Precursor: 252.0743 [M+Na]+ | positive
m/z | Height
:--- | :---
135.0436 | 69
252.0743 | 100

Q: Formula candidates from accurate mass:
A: C12H11N3O2 (-0.2 ppm), C9H15ClF3N (+2.5 ppm), C7H12ClN7 (+3.5 ppm), C7H14F3N3S (-4.3 ppm), C6H17Cl2N5 (-4.5 ppm)
Q: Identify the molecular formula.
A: C12H11N3O2
Q: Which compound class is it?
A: Pyridines and derivatives
Q: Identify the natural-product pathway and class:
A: Alkaloids > Nicotinic acid alkaloids > Pyridine alkaloids
Q: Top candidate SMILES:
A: c1ccnc(-c2cc(OC)cc(C=NO)n2)c1
Q: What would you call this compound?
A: (E)-4-Methoxy(2,2'-bipyridine)-6-carboxaldehyde oxime
Q: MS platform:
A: Orbitrap ID-X
Q: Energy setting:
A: NCE 30
